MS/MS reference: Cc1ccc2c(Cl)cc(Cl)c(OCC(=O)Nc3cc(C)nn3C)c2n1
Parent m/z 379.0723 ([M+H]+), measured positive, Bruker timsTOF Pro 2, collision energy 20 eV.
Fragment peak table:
<peaks>
112.088, 0.11
124.088, 0.02
152.083, 0.03
226.991, 0.03
239.999, 0.26
267.993, 1.00
343.096, 0.02
379.073, 0.78
</peaks>
CCS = 185.3
